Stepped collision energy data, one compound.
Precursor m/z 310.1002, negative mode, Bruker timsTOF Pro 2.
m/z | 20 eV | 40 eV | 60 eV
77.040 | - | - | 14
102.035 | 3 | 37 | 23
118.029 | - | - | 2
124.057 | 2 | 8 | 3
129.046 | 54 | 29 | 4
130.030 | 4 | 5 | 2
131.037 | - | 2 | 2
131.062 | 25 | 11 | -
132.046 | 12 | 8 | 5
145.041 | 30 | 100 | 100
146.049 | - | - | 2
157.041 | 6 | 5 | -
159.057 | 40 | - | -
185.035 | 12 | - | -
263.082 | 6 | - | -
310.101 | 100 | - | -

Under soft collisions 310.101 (C17H13FN3O2-) leads; under hard collisions 145.041 (C8H5N2O-) leads.
Adduct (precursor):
[M-H]-
Interpreted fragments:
185.035 C10H5N2O2-, 159.057 C9H7N2O-, 145.041 C8H5N2O-, 132.046 C8H6NO-, 131.062 C8H7N2-, 129.046 C8H5N2-, 102.035 C7H4N-, 77.040 C6H5-
Write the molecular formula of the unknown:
C17H14FN3O2
Compound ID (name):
N-(2-fluoro-3-methylphenyl)-2-(4-oxo-1,4-dihydrocinnolin-1-yl)acetamide
Candidate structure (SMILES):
Cc1cccc(NC(=O)Cn2ncc(=O)c3ccccc32)c1F
